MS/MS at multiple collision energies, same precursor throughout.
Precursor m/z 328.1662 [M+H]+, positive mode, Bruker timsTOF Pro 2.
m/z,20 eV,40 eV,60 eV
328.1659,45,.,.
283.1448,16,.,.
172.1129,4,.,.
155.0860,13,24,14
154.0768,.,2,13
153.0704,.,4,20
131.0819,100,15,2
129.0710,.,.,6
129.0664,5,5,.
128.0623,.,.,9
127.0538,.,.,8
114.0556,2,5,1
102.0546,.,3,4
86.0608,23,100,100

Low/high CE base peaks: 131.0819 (C5H11N2O2+) / 86.0608 (C4H8NO+).
Formula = C18H21N3O3
Smiles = NC(=O)C1CN(C(=O)NCCc2cccc3ccccc23)CCO1
